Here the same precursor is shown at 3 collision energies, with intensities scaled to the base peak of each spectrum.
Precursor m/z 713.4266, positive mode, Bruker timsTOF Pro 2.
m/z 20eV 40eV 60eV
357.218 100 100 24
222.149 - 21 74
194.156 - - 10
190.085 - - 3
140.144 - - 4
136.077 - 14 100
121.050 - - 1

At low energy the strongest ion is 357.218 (C21H29N2O3+), but at high energy 136.077 (C8H10NO+) outgrows it.
Q: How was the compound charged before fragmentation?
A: [2M+H]+
Q: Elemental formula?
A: C21H28N2O3
Q: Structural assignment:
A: C1CCC2C(C1)CCCN2C(=O)C1CC(=O)N(c2ccccc2OC)C1
